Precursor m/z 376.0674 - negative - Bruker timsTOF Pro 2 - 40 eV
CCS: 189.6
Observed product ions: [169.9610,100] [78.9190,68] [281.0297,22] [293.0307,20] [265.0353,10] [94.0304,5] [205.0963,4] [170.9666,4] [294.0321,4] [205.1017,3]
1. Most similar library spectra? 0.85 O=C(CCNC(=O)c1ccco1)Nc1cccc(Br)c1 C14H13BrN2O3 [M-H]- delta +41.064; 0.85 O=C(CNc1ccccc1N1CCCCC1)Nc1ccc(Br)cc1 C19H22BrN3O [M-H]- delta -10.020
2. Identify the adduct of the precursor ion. [M-H]-
3. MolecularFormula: C17H20BrN3O2
4. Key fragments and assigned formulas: 281.0297 C12H14BrN2O-, 169.9610 C6H5BrN-, 78.9190 Br-
5. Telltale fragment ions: 78.9190 = bromide
6. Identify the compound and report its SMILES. C#CCNC(=O)CN1CCC(C(=O)Nc2ccc(Br)cc2)CC1
